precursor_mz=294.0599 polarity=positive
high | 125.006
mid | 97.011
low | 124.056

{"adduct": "[M+H]+", "candidate_formulas": "C14H12FNO3S (+1.5 ppm), C14H10ClF2N3 (-1.7 ppm), C8H14F3NO5S (-6.3 ppm), C14H9F2NO4 (+9.1 ppm), C12H11F4NOS (+9.8 ppm); 50 CHNOPSFCl formulas within 10 ppm", "formula": "C14H12FNO3S", "fragments": "124.056 C7H7FN+, 97.011 C5H5S+", "smiles": "Cc1ccsc1C(=O)NC(C(=O)O)c1ccccc1F", "instrument": "Bruker timsTOF Pro 2", "collision_energy": "20/40/60 eV combined", "ccs": "160.1"}
